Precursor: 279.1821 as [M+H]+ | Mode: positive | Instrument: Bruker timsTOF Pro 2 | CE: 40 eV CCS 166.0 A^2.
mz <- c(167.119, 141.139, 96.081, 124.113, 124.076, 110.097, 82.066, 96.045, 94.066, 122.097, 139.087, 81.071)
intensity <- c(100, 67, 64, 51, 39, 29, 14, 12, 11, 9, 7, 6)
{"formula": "C14H22N4O2", "smiles": "Cc1cc(CNC(=O)N2CCC3CCN(C)CC32)on1"}
